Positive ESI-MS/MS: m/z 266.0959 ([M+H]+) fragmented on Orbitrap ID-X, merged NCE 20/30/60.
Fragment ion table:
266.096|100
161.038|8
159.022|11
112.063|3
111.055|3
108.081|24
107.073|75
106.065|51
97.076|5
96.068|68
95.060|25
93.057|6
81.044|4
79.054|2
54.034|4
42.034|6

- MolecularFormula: C12H15N3O2S
- Output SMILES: c1(S(=O)(=O)N(C)c2ccccc2)c(C)n[nH]c1C
